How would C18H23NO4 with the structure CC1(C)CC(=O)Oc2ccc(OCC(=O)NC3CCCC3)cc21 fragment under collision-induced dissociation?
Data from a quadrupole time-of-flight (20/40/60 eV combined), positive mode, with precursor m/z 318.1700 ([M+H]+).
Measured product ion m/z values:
m/z 105.0703   0.209; 133.0651   0.282; 163.0758   0.128; 177.0914   0.121; 193.0859   0.116; 205.0863   0.970; 250.1077   0.511; 318.1703   1.000
CCS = 189.3
